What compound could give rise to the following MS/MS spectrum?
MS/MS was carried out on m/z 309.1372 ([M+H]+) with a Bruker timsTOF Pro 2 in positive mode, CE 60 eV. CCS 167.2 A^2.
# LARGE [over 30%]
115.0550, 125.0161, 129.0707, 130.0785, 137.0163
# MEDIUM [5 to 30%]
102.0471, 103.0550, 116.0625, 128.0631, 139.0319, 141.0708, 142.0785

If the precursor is [M+H]+, then M = 309.1372 - 1.0073 = 308.1299 Da.
Taking C16H21ClN2O2 from the 35 candidates at 10 ppm (+2.5 ppm error, RDBE 7).
Product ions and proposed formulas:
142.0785 C11H10+, loss of C5H12ClN2O2
137.0163 C8H6Cl+, loss of C8H16N2O2
130.0785 C10H10+, loss of C6H12ClN2O2
129.0707 C10H9+, loss of C6H13ClN2O2
128.0631 C10H8+, loss of C6H14ClN2O2
125.0161 C7H6Cl+, loss of C9H16N2O2; chlorobenzyl
115.0550 C9H7+, loss of C7H15ClN2O2
Which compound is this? (3R)-1-[4-(3-chlorophenyl)oxane-4-carbonyl]pyrrolidin-3-amine, C16H21ClN2O2, SMILES NC1CCN(C(=O)C2(c3cccc(Cl)c3)CCOCC2)C1.
